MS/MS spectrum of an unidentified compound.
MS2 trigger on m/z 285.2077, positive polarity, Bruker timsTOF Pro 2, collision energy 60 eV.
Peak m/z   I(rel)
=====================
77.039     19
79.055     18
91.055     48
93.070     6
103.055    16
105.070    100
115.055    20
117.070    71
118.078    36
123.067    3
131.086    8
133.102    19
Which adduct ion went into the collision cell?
[M+H]+
Molecular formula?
C17H24N4
Substructures:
tertiary amine, benzene ring, piperidine
So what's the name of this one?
1-{[4-(propan-2-yl)phenyl]methyl}-2-(1H-1,2,4-triazol-3-yl)piperidine
Deduced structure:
CC(C)c1ccc(CN2CCCCC2c2nc[nH]n2)cc1
